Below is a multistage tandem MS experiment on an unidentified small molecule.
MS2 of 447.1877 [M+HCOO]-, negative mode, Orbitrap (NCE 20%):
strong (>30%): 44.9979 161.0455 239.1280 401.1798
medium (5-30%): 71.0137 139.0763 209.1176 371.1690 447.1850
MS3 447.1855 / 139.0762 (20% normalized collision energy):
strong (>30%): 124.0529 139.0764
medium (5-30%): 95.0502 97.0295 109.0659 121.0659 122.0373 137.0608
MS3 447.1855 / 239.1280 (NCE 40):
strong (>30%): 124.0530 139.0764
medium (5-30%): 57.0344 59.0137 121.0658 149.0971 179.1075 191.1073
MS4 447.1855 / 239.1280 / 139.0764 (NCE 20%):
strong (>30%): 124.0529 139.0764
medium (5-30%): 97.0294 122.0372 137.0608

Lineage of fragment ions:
C20H31O11-, minus C12H20O9 gives C8H11O2-
C20H31O11-, minus C7H12O7 gives C13H19O4-, minus C5H8O2 gives C8H11O2-
1. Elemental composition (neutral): C19H30O9
2. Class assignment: Fatty acyl glycosides
3. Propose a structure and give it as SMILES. CC(C=CC1(O)C2(C)COC1(C)CC(=O)C2)OC1OC(CO)C(O)C(O)C1O
4. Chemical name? Spionoside B
